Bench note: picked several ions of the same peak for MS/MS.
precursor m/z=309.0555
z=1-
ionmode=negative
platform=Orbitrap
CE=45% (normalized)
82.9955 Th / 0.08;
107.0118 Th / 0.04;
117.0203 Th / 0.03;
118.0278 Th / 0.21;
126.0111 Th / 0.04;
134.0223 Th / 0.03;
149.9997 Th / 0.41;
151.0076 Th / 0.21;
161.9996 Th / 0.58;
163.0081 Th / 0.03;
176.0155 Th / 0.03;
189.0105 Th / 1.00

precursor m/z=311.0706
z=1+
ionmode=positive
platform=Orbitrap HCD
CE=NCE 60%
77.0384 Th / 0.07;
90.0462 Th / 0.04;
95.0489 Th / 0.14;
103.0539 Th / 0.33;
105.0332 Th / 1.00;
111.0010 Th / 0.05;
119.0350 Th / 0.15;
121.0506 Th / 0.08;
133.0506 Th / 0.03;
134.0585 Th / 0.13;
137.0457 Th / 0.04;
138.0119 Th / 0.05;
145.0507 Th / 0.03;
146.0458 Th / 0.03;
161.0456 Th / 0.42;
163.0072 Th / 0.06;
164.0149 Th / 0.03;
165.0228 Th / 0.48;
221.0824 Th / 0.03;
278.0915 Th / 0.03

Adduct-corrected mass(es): 310.0628 from 309.0555 as [M-H]-, 310.0633 from 311.0706 as [M+H]+.
{"formula": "C14H10N6OS", "fragments": "from the [M-H]- precursor, 151.0076 C5H3N4S-; 149.9997 C5H2N4S-; 118.0278 C5H2N4-", "smiles": "c1ccc(-c2nnc(CSc3ncnc4nc[nH]c34)o2)cc1"}
